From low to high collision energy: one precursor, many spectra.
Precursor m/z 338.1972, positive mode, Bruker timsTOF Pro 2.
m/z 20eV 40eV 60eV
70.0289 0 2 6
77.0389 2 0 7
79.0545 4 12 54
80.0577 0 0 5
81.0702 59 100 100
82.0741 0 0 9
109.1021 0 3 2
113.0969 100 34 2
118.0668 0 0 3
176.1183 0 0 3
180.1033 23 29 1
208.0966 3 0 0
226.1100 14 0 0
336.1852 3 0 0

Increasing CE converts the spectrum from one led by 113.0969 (C7H13O+) to one led by 81.0702 (C6H9+).
Ion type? [M+H]+. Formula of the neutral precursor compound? C18H27NO5. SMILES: C1(OC(=O)C(C)N2C(=O)C3CCCCC3C2=O)CCCC(OC)C1.
